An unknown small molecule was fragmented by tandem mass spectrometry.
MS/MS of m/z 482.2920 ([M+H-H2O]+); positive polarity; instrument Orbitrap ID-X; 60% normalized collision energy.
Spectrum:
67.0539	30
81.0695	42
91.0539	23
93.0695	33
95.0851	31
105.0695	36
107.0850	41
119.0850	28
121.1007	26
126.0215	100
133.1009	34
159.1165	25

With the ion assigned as [M+H-H2O]+, the free molecule has mass 482.2920 + 17.0033 = 499.2953.
Accurate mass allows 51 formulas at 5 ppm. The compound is C26H45NO6S (-2.9 ppm, 5 rings plus double bonds).
Main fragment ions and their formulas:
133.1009 C10H13+, loss of C16H31NO5S
126.0215 C2H8NO3S+, loss of C24H36O2
119.0850 C9H11+, loss of C17H33NO5S
107.0850 C8H11+, loss of C18H33NO5S
105.0695 C8H9+, loss of C18H35NO5S
95.0851 C7H11+, loss of C19H33NO5S
93.0695 C7H9+, loss of C19H35NO5S
81.0695 C6H9+, loss of C20H35NO5S
67.0539 C5H7+, loss of C21H37NO5S
Proposed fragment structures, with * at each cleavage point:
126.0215 *NCCS(=O)(=O)O
What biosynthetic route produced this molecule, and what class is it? Terpenoids / Steroids
Most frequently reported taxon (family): Hominidae
These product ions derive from CC12CCC(O)CC1CC(O)C1C2CCC2(C)C(C(C)CCC(=O)NCCS(=O)(=O)O)CCC12, molecular formula C26H45NO6S.
